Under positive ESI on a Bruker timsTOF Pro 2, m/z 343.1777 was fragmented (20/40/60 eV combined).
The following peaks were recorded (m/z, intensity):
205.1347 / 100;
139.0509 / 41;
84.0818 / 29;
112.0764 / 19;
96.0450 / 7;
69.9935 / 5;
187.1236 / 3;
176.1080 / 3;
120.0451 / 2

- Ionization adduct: [M+H]+
- Which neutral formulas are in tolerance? C16H27N2O4P (-1.2 ppm), C17H30Cl2F2 (+3.4 ppm), C18H22N4O3 (+3.6 ppm), C16H24F2N4S (+4.2 ppm), C13H31ClN4S2 (+7.5 ppm); 46 CHNOPSFCl formulas within 10 ppm
- Neutral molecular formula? C18H22N4O3
- So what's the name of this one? N1-(4,5-dimethyl-1,3-oxazol-2-yl)-N3-phenylpiperidine-1,3-dicarboxamide
- Structure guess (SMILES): Cc1nc(NC(=O)N2CCCC(C(=O)Nc3ccccc3)C2)oc1C
